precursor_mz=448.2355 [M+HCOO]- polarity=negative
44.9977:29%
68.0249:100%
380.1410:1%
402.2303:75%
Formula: C24H29N5O
Fragments: 402.2303 C24H28N5O-, 68.0249 C2H2N3-
Groups: amide; tertiary amine; benzene ring; piperidine
Smiles: CC1CCN(C(CNC(=O)c2ccccc2Cn2cncn2)c2ccccc2)CC1
Instrument: Orbitrap ID-X
Collision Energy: merged NCE 15/20/60
